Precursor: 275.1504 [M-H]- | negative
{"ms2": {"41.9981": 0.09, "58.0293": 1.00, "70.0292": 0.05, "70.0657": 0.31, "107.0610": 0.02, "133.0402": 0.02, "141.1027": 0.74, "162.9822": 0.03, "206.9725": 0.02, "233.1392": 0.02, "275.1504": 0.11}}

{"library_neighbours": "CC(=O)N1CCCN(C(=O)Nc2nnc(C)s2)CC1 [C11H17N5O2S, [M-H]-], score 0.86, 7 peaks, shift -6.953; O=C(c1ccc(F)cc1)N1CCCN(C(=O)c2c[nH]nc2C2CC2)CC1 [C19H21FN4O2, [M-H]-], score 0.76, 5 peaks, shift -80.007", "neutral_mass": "276.1586", "formula": "C14H20N4O2", "fragments": "141.1027 C7H13N2O-, 70.0657 C4H8N-, 58.0293 C2H4NO-", "diagnostic_ions": "41.9981 = cyanate", "smiles": "CC(=O)N1CCCN(C(=O)Nc2ccncc2C)CC1", "instrument": "Orbitrap ID-X", "collision_energy": "NCE 30"}
